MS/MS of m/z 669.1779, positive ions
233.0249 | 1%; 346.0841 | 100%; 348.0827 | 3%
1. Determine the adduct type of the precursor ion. [2M+Na]+
2. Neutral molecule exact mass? 323.0940
3. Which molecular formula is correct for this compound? C14H17N3O4S
4. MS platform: Bruker timsTOF Pro 2
5. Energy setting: stepped 20/40/60 eV
6. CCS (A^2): 243.5
